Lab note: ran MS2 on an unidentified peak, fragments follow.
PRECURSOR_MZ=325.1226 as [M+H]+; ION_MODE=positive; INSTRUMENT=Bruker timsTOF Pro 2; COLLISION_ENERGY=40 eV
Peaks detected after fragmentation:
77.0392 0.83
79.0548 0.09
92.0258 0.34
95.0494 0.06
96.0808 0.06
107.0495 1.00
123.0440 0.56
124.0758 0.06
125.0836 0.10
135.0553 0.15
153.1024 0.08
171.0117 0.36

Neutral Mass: 324.1144
Precursor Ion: C15H21N2O4S+
Fragments: 171.0117 C7H7O3S+, 153.1024 C8H13N2O+, 135.0553 C7H7N2O+, 125.0836 C7H11NO+, 107.0495 C7H7O+, 92.0258 C6H4O+, 79.0548 C6H7+, 77.0392 C6H5+
Diagnostic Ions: 77.0392 = phenyl
Formula: C15H20N2O4S
Rdbe: 7
Groups: lactam, methoxy, sulfonamide, benzene ring
Smiles: C=CCN1CCC(N(C)S(=O)(=O)c2ccc(OC)cc2)C1=O
